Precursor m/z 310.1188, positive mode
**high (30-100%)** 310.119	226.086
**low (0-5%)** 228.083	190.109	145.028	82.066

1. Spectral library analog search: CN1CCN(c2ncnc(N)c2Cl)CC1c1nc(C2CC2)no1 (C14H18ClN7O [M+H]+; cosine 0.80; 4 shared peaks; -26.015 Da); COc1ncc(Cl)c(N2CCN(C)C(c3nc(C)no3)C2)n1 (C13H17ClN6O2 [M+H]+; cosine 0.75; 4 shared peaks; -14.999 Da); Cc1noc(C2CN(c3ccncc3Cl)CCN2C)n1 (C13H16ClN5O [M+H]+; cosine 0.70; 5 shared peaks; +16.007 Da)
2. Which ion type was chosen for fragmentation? [M+H]+
3. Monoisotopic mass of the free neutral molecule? 309.1105
4. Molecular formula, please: C12H16ClN7O
5. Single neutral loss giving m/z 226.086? C3H4N2O
6. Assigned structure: Cc1noc(C2CN(c3ncnc(N)c3Cl)CCN2C)n1
7. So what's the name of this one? 5-chloro-6-[4-methyl-3-(3-methyl-1,2,4-oxadiazol-5-yl)piperazin-1-yl]pyrimidin-4-amine
8. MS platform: Bruker timsTOF Pro 2
9. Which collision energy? 20 eV
10. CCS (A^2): 164.6
